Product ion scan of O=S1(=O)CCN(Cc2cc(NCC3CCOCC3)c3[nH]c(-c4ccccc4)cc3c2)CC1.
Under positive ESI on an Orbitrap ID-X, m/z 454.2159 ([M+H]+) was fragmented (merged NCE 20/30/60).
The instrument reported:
- >30%: 221.107 [C15H13N2+]	319.180 [C21H23N2O+]
- 5-30%: 67.054 [C5H7+]	69.070 [C5H9+]	79.054 [C6H7+]	97.065 [C6H9O+]	99.080 [C6H11O+]	206.096 [C15H12N+]	208.112 [C15H14N+]	222.115	233.108 [C16H13N2+]
- <5%: 81.070 [C6H9+]	193.089	194.096 [C14H12N+]	207.104	219.076	234.115	235.123 [C16H15N2+]	279.149 [C18H19N2O+]
